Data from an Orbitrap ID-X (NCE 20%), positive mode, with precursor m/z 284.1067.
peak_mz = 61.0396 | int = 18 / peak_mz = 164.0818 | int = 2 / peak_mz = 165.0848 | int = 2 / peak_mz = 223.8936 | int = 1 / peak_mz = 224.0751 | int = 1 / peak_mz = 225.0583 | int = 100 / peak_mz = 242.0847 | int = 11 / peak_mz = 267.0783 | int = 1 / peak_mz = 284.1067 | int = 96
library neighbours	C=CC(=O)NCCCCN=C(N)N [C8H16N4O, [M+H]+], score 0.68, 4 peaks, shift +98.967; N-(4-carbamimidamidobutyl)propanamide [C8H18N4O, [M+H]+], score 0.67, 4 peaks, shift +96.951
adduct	[M+H]+
formula	C12H17N3O3S
smiles	CC(C)c1ccc(C(=O)N=C(N)N)cc1S(C)(=O)=O
